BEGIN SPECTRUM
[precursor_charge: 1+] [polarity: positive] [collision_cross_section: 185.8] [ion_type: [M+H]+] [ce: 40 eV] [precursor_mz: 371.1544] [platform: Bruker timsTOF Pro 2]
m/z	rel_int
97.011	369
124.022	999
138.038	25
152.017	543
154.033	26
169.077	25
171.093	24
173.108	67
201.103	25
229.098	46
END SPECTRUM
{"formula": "C19H22N4O2S", "smiles": "NC(=O)C1CCN(c2ccccc2NC(=O)c2scnc2C2CC2)CC1"}
